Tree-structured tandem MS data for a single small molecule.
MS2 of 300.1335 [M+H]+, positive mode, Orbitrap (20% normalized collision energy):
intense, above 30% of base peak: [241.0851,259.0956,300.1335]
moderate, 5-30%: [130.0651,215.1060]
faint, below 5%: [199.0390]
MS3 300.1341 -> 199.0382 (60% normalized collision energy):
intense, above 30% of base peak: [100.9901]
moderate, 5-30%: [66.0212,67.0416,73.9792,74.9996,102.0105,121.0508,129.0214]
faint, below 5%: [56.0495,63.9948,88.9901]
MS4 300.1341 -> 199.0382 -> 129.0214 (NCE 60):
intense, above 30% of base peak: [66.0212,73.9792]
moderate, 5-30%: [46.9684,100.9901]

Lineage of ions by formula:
C11H19ClN7O+ -(C4H11N3)-> C7H8ClN4O+
Elemental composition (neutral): C11H18ClN7O. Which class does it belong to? Organoheterocyclic compounds > Diazines > Pyrazines. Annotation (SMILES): CCN(c1nc(N)c(C(=O)N=C(N)N)nc1Cl)C(C)C. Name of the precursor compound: EIPA.
